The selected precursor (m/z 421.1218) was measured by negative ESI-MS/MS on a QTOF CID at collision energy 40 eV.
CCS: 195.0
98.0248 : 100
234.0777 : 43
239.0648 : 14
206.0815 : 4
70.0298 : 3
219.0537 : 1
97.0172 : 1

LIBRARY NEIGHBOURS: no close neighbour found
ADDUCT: [M+HCOO]-
CANDIDATE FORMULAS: C19H18F2N2O4 (+0.4 ppm), C14H24N4O4S2 (-0.8 ppm), C16H22F2N2O4S (-8.6 ppm); 130 CHNOPSFCl formulas within 10 ppm
FORMULA: C19H18F2N2O4
FRAGMENTS: 239.0648 C11H9F2N2O2-, 234.0777 C12H12NO4-, 206.0815 C11H12NO3-, 98.0248 C4H4NO2-, 70.0298 C3H4NO-
GROUPS: amide, lactam, phenol, methoxy, benzene ring, aryl fluoride
SMILES: COc1cc(CNC(=O)C2CC(=O)N(c3cc(F)cc(F)c3)C2)ccc1O
